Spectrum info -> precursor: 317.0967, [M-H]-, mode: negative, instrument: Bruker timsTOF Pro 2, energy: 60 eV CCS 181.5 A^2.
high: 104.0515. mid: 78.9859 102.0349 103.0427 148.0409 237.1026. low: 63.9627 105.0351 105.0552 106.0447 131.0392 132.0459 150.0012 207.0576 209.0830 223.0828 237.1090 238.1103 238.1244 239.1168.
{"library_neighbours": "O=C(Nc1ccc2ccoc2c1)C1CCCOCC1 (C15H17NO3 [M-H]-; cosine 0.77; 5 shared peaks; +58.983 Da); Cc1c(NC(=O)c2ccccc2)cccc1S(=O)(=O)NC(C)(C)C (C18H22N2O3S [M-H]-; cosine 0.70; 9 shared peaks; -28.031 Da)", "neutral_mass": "318.1038", "formula": "C16H18N2O3S", "smiles": "Cc1ccc(NC(=O)c2cccc(CN)c2)cc1S(C)(=O)=O"}
